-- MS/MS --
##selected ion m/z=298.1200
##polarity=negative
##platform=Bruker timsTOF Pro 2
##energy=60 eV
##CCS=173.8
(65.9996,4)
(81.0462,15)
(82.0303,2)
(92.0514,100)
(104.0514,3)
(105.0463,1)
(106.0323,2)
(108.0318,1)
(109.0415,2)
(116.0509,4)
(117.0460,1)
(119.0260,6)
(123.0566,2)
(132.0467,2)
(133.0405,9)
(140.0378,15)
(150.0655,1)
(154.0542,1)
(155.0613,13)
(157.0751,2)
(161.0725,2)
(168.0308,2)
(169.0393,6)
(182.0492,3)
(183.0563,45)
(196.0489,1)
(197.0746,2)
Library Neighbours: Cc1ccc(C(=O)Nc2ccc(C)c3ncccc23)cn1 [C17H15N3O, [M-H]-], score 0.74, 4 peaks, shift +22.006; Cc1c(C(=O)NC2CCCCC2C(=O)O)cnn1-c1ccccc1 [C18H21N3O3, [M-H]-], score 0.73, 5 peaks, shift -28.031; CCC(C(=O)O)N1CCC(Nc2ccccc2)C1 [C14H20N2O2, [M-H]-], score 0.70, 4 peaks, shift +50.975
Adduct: [M-H]-
Candidate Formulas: C16H17N3O3 (+1.0 ppm), C14H19F2N3S (+1.7 ppm), C14H22NO4P (-4.6 ppm); 32 CHNOPSFCl formulas within 10 ppm
Formula: C16H17N3O3
Precursor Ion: C16H16N3O3-
Smiles: Cc1c(C(=O)N(CC(=O)O)C2CC2)cnn1-c1ccccc1
